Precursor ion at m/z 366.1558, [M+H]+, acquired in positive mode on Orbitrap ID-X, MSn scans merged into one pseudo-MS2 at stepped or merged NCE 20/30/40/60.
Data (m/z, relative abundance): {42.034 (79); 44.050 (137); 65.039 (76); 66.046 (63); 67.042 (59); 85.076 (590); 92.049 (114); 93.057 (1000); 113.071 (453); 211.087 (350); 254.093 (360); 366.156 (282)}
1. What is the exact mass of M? 365.1488
2. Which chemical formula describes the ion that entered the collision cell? C19H20N5O3+
3. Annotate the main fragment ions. 113.071 C5H9N2O+; 93.057 C6H7N+; 85.076 C4H9N2+
4. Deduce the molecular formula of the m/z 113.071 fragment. C5H9N2O+
5. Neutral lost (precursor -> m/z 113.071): C14H11N3O2
6. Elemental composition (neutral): C19H19N5O3
7. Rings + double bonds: 13
8. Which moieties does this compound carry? lactam, secondary amine, benzene ring, pyridine, piperazine
9. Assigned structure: CN1CC(c2nc(-c3cccc(OCc4cccnc4)c3)no2)NCC1=O
